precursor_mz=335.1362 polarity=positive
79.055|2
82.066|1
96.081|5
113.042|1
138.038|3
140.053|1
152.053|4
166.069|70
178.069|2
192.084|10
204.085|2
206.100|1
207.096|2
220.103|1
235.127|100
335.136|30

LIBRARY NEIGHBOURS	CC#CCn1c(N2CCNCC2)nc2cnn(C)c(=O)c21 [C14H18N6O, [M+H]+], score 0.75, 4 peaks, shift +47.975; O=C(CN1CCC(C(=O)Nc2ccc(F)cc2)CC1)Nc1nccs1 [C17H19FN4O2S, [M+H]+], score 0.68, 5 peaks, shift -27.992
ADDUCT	[M+H]+
CANDIDATE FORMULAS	C16H22N4S2 (+1.0 ppm), C18H17F3N2O (-1.1 ppm), C9H20F2N4O7 (-3.2 ppm), C10H24FN2O7P (-4.8 ppm), C10H24F2N4O2S2 (-5.8 ppm); 62 CHNOPSFCl formulas within 10 ppm
FORMULA	C16H22N4S2
FRAGMENTS	235.127 C13H19N2S+; 192.084 C11H14NS+; 166.069 C9H12NS+
RDBE	8
SMILES	Cc1nnc(CN2CCCC(c3nc4c(s3)CCCC4)C2)s1
INSTRUMENT	Bruker timsTOF Pro 2
COLLISION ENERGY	stepped 20/40/60 eV
CCS	176.4
